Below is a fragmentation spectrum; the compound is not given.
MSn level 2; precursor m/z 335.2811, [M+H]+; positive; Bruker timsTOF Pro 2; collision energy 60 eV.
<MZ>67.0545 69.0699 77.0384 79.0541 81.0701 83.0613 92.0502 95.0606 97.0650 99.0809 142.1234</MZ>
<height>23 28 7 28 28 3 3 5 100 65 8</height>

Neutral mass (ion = [M+H]+): 335.2811 - 1.0073 = 334.2738 Da.
A 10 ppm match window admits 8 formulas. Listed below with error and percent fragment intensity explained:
C19H34N4O +1.7 ppm, 100%
C16H35FN4O2 -1.7 ppm, 35%
C12H31FN10 +6.3 ppm, 83%
m/z 142.1234 cannot arise from C12H31FN10, but from C19H34N4O it is readily C8H16NO+.
The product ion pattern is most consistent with C19H34N4O (mass error +1.7 ppm, RDBE 5).
Fragment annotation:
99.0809 C6H11O+, loss of C13H24N4
97.0650 C6H9O+, loss of C13H26N4
81.0701 C6H9+, loss of C13H26N4O
79.0541 C6H7+, loss of C13H28N4O
69.0699 C5H9+, loss of C14H26N4O
Substructure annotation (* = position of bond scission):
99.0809 *CC1CCOCC1
97.0650 *CC1CCOCC1
Hence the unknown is CCN1CCCC(CN(C)CC2CCOCC2)C1c1cnn(C)c1, corresponding to C19H34N4O.
